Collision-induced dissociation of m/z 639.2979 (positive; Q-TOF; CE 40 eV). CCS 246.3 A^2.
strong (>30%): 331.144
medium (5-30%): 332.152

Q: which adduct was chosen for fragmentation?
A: [2M+Na]+
Q: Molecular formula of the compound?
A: C16H21FN2O3
